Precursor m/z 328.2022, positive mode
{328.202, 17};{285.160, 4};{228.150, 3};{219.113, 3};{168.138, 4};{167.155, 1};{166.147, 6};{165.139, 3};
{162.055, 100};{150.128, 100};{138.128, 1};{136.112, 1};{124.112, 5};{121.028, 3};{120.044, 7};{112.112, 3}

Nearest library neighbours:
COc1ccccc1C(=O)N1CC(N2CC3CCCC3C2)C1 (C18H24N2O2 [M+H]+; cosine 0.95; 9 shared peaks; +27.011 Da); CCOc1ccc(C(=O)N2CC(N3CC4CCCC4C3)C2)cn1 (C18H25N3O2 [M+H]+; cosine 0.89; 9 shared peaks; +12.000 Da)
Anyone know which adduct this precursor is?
[M+H]+
Formulas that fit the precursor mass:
C11H27ClFN7O (-0.1 ppm), C19H25N3O2 (+0.8 ppm), C9H23F2N9O2 (+2.0 ppm), C14H28F3N3S (-2.1 ppm), C17H30NO3P (-4.3 ppm); 15 CHNOPSFCl formulas within 5 ppm
Which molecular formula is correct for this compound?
C19H25N3O2
Major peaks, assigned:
162.055 C9H8NO2+; 150.128 C10H16N+; 120.044 C7H6NO+
Identify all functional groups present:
amide, tertiary amine, benzene ring, pyrrolidine
Which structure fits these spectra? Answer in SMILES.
C1(N2CC3CCCC3C2)CN(C(=O)c2ccc(NC(C)=O)cc2)C1
Instrument:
Orbitrap ID-X
Energy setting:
30% (normalized)
